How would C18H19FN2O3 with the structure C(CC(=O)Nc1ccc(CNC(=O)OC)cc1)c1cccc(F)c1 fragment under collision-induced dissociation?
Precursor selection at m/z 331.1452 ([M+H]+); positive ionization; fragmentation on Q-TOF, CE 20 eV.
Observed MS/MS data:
+++ (>30%): m/z 244.114 [C15H15FNO+]
++ (5-30%): m/z 256.114 [C16H15FNO+],106.066 [C7H8N+],94.065 [C6H8N+]
+ (<5%): m/z 123.062 [C8H8F+],88.039 [C3H6NO2+],151.058
CCS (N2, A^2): 182.0
